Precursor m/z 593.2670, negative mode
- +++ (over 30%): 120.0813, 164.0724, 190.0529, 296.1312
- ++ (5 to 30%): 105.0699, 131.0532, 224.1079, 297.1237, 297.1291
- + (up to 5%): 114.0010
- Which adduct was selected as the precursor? [2M-H]-
- Elemental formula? C18H19NO3
- Precursor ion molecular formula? C36H37N2O6-
- Which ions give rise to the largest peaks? 296.1312 C18H18NO3-; 190.0529 C10H8NO3-; 164.0724 C9H10NO2-; 120.0813 C8H10N-; 105.0699 C8H9-
- Tentative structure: Cc1ccc(CC(=O)Nc2ccc(CCC(=O)O)cc2)cc1
- Instrument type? Bruker timsTOF Pro 2
- Collision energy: 60 eV
- CCS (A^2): 234.9
